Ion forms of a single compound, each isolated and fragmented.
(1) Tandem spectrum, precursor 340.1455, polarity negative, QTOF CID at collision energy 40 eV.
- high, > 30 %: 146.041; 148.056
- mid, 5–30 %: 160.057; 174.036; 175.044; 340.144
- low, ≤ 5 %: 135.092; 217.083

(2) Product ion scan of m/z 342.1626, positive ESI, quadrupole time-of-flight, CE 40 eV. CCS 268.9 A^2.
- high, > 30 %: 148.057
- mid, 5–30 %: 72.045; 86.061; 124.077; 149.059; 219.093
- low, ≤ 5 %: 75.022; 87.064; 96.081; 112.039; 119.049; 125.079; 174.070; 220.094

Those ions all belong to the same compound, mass 341.1528 from 340.1455 as [M-H]-; 341.1553 from 342.1626 as [M+H]+.
Question: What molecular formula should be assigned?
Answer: C19H20FN3O2
Question: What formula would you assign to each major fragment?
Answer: from the [M+H]+ precursor, 219.093 C12H12FN2O+; 148.057 C9H7FN+; 86.061 C4H8NO+; 72.045 C3H6NO+
Question: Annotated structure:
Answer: Cn1cccc1C1COCCN1C(=O)Cc1c[nH]c2cc(F)ccc12
